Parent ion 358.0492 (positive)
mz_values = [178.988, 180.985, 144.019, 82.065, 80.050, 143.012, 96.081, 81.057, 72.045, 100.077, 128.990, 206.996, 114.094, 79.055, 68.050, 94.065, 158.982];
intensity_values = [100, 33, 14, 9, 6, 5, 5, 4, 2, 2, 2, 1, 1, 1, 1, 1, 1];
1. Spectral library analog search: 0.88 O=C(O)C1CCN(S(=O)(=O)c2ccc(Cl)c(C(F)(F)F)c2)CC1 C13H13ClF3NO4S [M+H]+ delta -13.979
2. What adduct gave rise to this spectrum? [M+H]+
3. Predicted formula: C13H15ClF3NO3S
4. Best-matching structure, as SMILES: CC1CN(S(=O)(=O)c2ccc(C(F)(F)F)cc2Cl)CC1CO
5. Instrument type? Bruker timsTOF Pro 2
6. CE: 60 eV
7. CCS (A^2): 168.8
